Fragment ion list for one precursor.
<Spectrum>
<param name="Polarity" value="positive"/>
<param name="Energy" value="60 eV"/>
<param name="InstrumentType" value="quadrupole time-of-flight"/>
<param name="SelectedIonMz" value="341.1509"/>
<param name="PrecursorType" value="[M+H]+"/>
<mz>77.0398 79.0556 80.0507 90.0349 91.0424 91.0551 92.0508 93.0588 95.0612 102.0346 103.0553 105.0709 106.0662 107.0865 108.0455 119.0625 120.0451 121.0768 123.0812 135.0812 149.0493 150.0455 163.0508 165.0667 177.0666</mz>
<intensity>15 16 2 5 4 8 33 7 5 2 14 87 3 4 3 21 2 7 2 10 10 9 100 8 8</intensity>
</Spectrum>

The [M+H]+ assignment implies a neutral mass of 341.1509 - 1.0073 = 340.1436 Da.
Even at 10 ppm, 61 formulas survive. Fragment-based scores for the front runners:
C16H21FN2O5 +0.5 ppm, 100%
C12H20N8O2S +1.9 ppm, 100%
C19H20N2O4 +3.9 ppm, 98%
C16H24N2O4S -6.0 ppm, 100%
Result: C19H20N2O4 (+3.9 ppm, RDBE 11). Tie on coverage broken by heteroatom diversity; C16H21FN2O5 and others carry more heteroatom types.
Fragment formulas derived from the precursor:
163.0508 C8H7N2O2+, loss of C11H14O2
119.0625 C7H7N2+, loss of C12H14O4
105.0709 C8H9+, loss of C11H12N2O4
103.0553 C8H7+, loss of C11H14N2O4
92.0508 C6H6N+, loss of C13H15NO4
79.0556 C6H7+, loss of C13H14N2O4
77.0398 C6H5+, loss of C13H16N2O4; phenyl
Proposed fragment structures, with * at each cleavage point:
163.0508 *Nc1ccc2c(c1)oc(=O)n2C
105.0709 *c1cccc(C)c1C
103.0553 *c1cccc(C)c1C
Our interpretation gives 3-(2,3-dimethylphenoxy)-N-(3-methyl-2-oxo-2,3-dihydro-1,3-benzoxazol-6-yl)propanamide (C19H20N2O4): Cc1cccc(OCCC(=O)Nc2ccc3c(c2)oc(=O)n3C)c1C
